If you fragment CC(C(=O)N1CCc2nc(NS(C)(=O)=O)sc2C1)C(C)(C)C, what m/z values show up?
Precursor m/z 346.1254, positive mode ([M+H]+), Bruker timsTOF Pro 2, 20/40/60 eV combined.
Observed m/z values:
mz: 85.101; 97.011; 112.022; 126.025; 127.033; 138.025; 139.033; 153.048; 154.044; 155.051; 156.059; 167.028; 205.010; 210.070; 212.066; 217.010; 234.037; 267.141; 346.126
height: 67; 39; 56; 46; 206; 45; 165; 40; 191; 96; 39; 62; 47; 956; 51; 152; 99; 224; 999
ann: C6H13+; -; C5H6NS+; C5H6N2S+; C5H7N2S+; C6H6N2S+; C6H7N2S+; -; C6H8N3S+; -; C6H10N3S+; C7H7N2OS+; C6H9N2O2S2+; C9H12N3OS+; -; C7H9N2O2S2+; C7H12N3O2S2+; C13H21N3OS+; C14H24N3O3S2+
